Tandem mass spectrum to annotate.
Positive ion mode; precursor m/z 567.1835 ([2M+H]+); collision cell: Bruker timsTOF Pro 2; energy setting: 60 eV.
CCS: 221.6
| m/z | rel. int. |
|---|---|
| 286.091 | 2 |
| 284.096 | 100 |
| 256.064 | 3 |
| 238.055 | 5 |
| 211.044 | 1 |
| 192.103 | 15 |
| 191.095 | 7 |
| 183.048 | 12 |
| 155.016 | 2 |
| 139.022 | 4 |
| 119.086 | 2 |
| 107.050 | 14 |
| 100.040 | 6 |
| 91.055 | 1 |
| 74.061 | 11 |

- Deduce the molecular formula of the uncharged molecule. C13H17NO4S
- Best-matching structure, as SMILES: CCS(=O)(=O)c1ccc(CC(=O)N2CC(O)C2)cc1
